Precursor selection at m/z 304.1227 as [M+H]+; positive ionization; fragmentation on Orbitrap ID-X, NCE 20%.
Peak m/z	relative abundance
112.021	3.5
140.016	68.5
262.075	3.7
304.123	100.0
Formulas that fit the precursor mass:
C14H17N5OS (+0.1 ppm), C12H19FN3O3P (+2.0 ppm), C11H18FN5O2S (-3.6 ppm), C9H21NO10 (-3.7 ppm), C11H15F2N5O3 (+3.7 ppm); 18 CHNOPSFCl formulas within 5 ppm
Which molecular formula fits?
C14H17N5OS
Please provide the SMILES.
CC(C)c1nn(C)cc1-c1noc(CCc2cscn2)n1
